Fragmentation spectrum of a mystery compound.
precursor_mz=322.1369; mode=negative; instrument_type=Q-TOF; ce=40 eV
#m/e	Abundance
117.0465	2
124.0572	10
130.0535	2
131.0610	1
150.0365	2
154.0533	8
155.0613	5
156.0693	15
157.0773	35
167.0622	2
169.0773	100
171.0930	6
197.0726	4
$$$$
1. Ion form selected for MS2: [M-H]-
2. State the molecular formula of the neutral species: C19H18FN3O
3. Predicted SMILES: n1(CC(=O)Nc2cccc(F)c2C)c(C2CC2)nc2ccccc21
